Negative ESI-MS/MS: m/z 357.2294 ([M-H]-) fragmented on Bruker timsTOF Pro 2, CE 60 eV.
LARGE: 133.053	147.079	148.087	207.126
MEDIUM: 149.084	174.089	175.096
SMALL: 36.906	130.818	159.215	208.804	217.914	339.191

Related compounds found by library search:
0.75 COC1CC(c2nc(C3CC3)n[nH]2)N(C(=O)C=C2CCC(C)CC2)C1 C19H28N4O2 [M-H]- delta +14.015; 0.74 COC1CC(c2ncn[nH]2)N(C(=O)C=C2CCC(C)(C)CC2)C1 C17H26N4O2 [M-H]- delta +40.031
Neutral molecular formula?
C20H30N4O2
Interpreted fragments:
207.126 C10H15N4O-; 149.084 C7H9N4-; 148.087 C8H10N3-; 133.053 C6H5N4-
Give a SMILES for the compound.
COC1CC(c2nc(C3CC3)n[nH]2)N(C(=O)C=C2CCC(C)(C)CC2)C1
